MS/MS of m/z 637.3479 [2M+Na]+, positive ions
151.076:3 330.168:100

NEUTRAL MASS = 307.1784
FORMULA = C17H25NO4
SMILES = N(C(=O)COC)C(C)c1ccc(OC2CCCC2)c(OC)c1
NAME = N-{1-[4-(cyclopentyloxy)-3-methoxyphenyl]ethyl}-2-methoxyacetamide
INSTRUMENT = Bruker timsTOF Pro 2
COLLISION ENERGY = 40 eV
CCS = 250.0
